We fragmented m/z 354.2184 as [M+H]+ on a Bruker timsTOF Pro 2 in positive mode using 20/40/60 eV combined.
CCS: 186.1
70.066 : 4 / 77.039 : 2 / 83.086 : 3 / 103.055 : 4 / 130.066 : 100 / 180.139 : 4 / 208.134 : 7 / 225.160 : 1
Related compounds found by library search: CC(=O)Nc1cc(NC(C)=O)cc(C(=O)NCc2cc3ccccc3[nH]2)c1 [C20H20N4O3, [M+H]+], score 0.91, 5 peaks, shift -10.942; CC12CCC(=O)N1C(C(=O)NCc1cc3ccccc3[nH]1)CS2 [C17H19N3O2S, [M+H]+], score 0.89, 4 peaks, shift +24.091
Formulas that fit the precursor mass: C18H28FN3O3 (-1.0 ppm), C21H27N3O2 (+2.3 ppm), C19H32NO3P (-2.4 ppm); 31 CHNOPSFCl formulas within 10 ppm
Write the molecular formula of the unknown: C21H27N3O2
How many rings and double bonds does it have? 10
What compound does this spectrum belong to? 1-cyclohexanecarbonyl-N-[(1H-indol-2-yl)methyl]pyrrolidine-2-carboxamide
Proposed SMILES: O=C(NCc1cc2ccccc2[nH]1)C1CCCN1C(=O)C1CCCCC1
